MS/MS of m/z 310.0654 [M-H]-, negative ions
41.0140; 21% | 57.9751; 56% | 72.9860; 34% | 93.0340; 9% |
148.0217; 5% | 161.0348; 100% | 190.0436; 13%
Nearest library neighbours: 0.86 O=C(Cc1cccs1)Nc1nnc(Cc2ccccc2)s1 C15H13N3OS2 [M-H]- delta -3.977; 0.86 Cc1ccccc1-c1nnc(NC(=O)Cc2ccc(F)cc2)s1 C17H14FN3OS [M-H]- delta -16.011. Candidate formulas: C8H14F5N3O2S (0.0 ppm), C16H13N3O2S (-0.6 ppm), C15H15ClFNO3 (+0.7 ppm), C9H13N9S2 (-2.8 ppm); 31 CHNOPSFCl formulas within 5 ppm. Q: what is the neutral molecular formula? C16H13N3O2S. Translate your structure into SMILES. O=C(Nc1nnc(Cc2ccccc2)s1)c1ccccc1O. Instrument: Orbitrap ID-X. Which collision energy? NCE 60.
